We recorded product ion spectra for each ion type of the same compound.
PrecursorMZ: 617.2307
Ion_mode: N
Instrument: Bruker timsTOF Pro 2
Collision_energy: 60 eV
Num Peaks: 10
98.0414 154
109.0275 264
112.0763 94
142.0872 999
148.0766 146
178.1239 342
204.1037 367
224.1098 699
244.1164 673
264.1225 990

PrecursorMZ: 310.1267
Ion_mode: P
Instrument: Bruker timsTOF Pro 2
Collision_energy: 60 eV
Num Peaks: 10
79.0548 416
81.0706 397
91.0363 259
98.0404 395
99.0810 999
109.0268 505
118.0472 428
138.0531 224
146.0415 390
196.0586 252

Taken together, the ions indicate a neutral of 309.1190 from 617.2307 as [2M-H]-; 309.1194 from 310.1267 as [M+H]+.
Formula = C13H18F3NO4
Fragments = from the [2M-H]- precursor, 178.1239 C11H16NO-, 148.0766 C9H10NO-, 142.0872 C7H12NO2-, 112.0763 C6H10NO-, 109.0275 C4H4F3-
Smiles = CC1(C(=O)N2CCC(C(=O)O)(C(F)(F)F)C2)CCCOC1
